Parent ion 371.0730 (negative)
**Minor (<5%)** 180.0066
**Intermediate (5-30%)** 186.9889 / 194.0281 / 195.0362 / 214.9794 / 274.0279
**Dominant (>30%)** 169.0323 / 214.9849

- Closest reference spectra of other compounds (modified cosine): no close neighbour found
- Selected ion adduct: [M-H]-
- What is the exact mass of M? 372.0814
- Possible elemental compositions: C23H13FO4 (+1.3 ppm), C15H20N2O5S2 (-2.9 ppm), C12H15F3N2O8 (+6.0 ppm), C11H20N2O10S (-9.6 ppm); 159 CHNOPSFCl formulas within 10 ppm
- Composition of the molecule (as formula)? C15H20N2O5S2
- Fragment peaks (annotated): 214.9849 C8H7O3S2-, 194.0281 C9H8NO2S-, 169.0323 C8H9O2S-
- Connectivity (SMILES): Cc1ccc(S(C)(=O)=O)cc1S(=O)(=O)N1CCN(C(=O)C2CC2)C1
- Which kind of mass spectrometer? Bruker timsTOF Pro 2
- Collision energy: 40 eV
- Collision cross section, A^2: 186.1
